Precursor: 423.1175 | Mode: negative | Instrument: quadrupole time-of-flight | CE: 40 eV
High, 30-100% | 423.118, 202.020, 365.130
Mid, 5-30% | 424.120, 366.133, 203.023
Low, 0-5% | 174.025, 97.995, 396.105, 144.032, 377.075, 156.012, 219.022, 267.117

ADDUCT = [M-H]-
NEUTRAL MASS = 424.1239
CANDIDATE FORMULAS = C15H25FN4O5S2 (-0.6 ppm), C13H19F3N8O3S (-1.2 ppm), C18H24N4O4S2 (+2.1 ppm), C14H18FN10O3P (-8.8 ppm), C16H21F4N4O3P (-9.3 ppm); 243 CHNOPSFCl formulas within 10 ppm
FORMULA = C18H24N4O4S2
PRECURSOR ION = C18H23N4O4S2-
SMILES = N1(S(=O)(=O)c2ccc(C(=O)Nc3nccs3)cc2)CCN(C(CC)CO)CC1
NAME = 4-{[4-(1-hydroxybutan-2-yl)piperazin-1-yl]sulfonyl}-N-(1,3-thiazol-2-yl)benzamide
